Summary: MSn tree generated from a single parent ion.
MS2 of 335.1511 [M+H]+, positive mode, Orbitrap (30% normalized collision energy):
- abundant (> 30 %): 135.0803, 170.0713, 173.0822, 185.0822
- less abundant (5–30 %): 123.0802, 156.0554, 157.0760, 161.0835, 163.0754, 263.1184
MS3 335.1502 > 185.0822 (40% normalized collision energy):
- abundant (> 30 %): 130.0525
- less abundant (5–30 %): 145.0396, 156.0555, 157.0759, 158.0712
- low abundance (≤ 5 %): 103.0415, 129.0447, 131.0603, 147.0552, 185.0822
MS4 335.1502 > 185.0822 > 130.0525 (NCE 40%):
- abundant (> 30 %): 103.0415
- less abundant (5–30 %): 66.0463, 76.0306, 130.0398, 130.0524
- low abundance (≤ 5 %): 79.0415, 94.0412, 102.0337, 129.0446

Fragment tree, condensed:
C19H19N4O2+ -(C9H10O2)-> C10H9N4+ -(C2H3N2)-> C8H6N2+
1. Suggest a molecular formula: C19H18N4O2
2. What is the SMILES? c1ccc2nc(C=NNC(=O)COc3cc(C)cc(C)c3)cnc2c1
